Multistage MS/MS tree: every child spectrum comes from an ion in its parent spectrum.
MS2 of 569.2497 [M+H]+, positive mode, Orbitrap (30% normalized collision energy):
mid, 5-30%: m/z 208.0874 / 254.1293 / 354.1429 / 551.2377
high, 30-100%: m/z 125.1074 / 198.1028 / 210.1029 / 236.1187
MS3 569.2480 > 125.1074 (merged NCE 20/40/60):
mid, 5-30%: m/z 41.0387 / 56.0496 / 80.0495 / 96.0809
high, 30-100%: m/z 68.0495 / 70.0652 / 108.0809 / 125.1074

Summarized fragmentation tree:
C29H32F3N6O3+ -(C22H19F3N4O3)-> C7H13N2+
1. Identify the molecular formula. C29H31F3N6O3
2. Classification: Benzoic acids and derivatives
3. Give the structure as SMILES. O=C(NCC(=O)N1CCC(NC2CCC(O)(c3ccc(-c4ncccn4)cn3)CC2)C1)c1cccc(C(F)(F)F)c1
